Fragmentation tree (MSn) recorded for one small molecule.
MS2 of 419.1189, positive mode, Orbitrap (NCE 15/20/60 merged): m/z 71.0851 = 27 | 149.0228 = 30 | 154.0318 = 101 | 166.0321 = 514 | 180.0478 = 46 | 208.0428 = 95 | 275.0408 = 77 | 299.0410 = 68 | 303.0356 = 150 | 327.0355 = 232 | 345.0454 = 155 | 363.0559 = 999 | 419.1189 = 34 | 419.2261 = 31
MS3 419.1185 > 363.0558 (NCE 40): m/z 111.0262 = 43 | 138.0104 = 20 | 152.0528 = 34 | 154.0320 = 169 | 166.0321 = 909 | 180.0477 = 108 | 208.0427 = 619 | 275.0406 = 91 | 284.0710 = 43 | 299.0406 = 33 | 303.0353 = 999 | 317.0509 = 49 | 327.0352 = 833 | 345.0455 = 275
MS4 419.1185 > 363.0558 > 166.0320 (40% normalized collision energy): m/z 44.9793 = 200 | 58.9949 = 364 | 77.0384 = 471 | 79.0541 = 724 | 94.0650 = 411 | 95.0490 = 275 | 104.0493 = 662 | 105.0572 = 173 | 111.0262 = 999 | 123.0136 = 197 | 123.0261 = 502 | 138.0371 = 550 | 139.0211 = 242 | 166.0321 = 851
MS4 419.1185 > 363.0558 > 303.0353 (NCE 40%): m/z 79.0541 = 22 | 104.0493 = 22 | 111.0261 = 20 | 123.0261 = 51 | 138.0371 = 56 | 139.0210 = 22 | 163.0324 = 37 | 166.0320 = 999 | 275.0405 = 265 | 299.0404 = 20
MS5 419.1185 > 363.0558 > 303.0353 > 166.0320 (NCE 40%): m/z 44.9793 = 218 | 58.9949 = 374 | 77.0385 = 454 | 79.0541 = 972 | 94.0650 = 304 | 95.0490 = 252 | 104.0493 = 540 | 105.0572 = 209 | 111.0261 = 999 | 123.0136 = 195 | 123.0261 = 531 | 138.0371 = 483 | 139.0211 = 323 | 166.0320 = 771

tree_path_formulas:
C21H24ClN2O3S+ -(C4H8)-> C17H16ClN2O3S+ -(C9H8ClNO2)-> C8H8NOS+
C21H24ClN2O3S+ -(C4H8)-> C17H16ClN2O3S+ -(C2H4O2)-> C15H12ClN2OS+ -(C7H4ClN)-> C8H8NOS+
Adduct: [M+H]+
Formula: C21H23ClN2O3S
Smiles: Cc1sc2c(c1C)C(c1ccc(Cl)cc1)=NC(CC(=O)OC(C)(C)C)C(=O)N2
